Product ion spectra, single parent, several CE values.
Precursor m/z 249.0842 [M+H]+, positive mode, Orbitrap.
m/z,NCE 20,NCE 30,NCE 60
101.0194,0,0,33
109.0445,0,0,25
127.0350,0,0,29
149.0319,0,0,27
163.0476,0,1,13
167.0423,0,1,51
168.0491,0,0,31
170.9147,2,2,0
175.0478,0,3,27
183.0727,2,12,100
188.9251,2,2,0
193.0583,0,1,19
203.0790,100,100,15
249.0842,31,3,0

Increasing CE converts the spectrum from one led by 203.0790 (C9H10F3N2+) to one led by 183.0727 (C9H9F2N2+).
Q: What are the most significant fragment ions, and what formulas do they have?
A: 203.0790 C9H10F3N2+, 193.0583 C7H8F3N2O+, 183.0727 C9H9F2N2+, 175.0478 C7H6F3N2+, 168.0491 C8H6F2N2+, 167.0423 C5H6F3N2O+, 163.0476 C6H6F3N2+, 149.0319 C5H4F3N2+
Q: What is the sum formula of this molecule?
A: C10H11F3N2O2
Q: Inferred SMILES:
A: CC(C(=O)O)n1nc(C(F)(F)F)cc1C1CC1
